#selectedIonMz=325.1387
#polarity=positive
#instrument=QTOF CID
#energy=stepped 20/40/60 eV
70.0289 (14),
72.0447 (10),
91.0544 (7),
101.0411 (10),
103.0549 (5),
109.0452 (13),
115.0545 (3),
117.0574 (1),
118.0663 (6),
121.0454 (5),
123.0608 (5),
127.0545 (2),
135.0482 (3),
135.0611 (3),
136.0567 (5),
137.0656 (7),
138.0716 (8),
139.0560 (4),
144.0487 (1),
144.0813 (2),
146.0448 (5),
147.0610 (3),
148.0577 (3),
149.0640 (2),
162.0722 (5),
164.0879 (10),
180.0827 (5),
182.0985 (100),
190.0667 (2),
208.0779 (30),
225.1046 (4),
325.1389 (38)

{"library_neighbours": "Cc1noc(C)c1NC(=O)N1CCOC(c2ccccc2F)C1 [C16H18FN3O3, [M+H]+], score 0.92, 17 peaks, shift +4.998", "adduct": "[M+H]+", "neutral_mass": "324.1308", "formula": "C16H21FN2O2S", "diagnostic_ions": "109.0452 = fluorobenzyl; 91.0544 = benzyl/tropylium", "smiles": "C1CSCCC1NC(=O)N1CCOC(c2ccccc2F)C1"}
